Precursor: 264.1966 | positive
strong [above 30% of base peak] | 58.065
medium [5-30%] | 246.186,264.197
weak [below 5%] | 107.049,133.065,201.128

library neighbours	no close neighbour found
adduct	[M+H]+
candidate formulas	C9H25N7S (+0.4 ppm), C13H26FNO3 (-1.3 ppm), C16H25NO2 (+3.0 ppm)
formula	C16H25NO2
fragments	246.186 C16H24NO+, 201.128 C14H17O+, 58.065 C3H8N+
groups	phenol, alcohol, tertiary amine, benzene ring
smiles	OC1(C(CN(C)C)c2ccc(O)cc2)CCCCC1
name	Desvenlafaxine
instrument	Orbitrap ID-X
collision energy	20% (normalized)
